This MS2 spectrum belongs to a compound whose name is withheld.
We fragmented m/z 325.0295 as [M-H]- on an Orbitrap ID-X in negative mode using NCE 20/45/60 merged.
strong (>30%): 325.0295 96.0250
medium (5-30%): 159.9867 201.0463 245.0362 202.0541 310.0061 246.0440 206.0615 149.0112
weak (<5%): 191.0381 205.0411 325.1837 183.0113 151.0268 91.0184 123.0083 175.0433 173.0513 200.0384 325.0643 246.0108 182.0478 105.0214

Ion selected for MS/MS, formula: C13H10FN2O5S-. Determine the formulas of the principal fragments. 310.0061 C12H7FN2O5S-; 149.0112 C7H3NO3-; 96.0250 C5H3FN-. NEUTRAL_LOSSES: CH3 (a methyl radical) to 310.0061. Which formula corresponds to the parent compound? C13H11FN2O5S. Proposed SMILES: COc1ccc(C(=O)O)cc1NS(=O)(=O)c1cncc(F)c1.
